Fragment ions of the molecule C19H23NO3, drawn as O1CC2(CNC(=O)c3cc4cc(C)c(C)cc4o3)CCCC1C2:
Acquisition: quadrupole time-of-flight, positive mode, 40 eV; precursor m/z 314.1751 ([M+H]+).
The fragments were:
strong (>30%): 173.061
medium (5-30%): 79.054 91.055 107.086 117.070 190.087
weak (<5%): 77.039 105.070 119.086 147.081
Collision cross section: 179.3
